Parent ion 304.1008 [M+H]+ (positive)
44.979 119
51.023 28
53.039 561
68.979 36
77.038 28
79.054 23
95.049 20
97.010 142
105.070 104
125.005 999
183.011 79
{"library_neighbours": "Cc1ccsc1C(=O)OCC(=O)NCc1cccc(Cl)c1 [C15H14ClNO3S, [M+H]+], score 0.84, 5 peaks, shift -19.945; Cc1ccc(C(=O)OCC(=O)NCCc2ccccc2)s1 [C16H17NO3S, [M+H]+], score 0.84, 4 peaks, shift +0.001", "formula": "C16H17NO3S", "fragments": "125.005 C6H5OS+, 105.070 C8H9+, 97.010 C5H5S+", "diagnostic_ions": "77.038 = phenyl", "smiles": "Cc1cccc(CNC(=O)COC(=O)c2ccc(C)s2)c1", "instrument": "Orbitrap ID-X, MSn scans merged into one pseudo-MS2", "collision_energy": "stepped or merged NCE 15/20/40/60"}
